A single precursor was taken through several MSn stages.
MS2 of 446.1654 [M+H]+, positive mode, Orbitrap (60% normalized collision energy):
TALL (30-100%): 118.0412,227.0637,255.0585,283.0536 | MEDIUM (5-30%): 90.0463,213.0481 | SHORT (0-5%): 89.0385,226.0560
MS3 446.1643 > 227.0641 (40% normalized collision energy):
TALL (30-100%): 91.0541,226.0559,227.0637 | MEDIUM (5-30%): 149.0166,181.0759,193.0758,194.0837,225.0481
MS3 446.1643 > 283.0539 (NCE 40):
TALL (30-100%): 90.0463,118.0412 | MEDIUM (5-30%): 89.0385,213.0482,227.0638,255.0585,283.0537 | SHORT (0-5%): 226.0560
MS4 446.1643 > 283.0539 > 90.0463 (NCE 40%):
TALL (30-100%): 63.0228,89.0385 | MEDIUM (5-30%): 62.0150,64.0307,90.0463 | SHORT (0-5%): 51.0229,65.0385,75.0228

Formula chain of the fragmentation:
C24H24N5O2S+ -(C11H13N3O2)-> C13H11N2S+
C24H24N5O2S+ -(C9H13N3)-> C15H11N2O2S+ -(C8H5N2O2S)-> C7H6+
formula	C24H23N5O2S
smiles	O=C(c1ccc(CN2C(=O)CSc3ncccc32)cc1)N1CCN(c2ccccn2)CC1
name	1-({4-[4-(PYRIDIN-2-YL)PIPERAZINE-1-CARBONYL]PHENYL}METHYL)-1H,2H,3H-PYRIDO[2,3-B][1,4]THIAZIN-2-ONE
